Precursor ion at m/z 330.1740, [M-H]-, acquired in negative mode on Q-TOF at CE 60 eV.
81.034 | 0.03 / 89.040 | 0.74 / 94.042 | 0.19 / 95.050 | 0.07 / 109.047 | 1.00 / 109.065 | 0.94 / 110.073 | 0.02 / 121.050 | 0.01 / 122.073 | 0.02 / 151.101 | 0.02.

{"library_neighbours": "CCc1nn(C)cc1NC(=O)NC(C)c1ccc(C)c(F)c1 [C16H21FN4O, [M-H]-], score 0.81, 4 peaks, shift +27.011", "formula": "C17H22FN5O", "precursor_ion": "C17H21FN5O-", "smiles": "CCc1nc(CN2CCN(C(=O)c3ccc(C)c(F)c3)CC2)n[nH]1"}
